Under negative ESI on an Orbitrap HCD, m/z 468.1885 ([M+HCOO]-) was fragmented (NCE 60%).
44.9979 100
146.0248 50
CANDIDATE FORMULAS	C22H25N5O4 (-0.8 ppm), C24H32Cl2FN (+1.7 ppm), C15H30FN7O2S2 (+3.9 ppm); 58 CHNOPSFCl formulas within 5 ppm
FORMULA	C22H25N5O4
SMILES	CN1C(=O)CC(CNC(=O)CCCN2C(=O)c3ccccc3C2=O)C1c1nccn1C
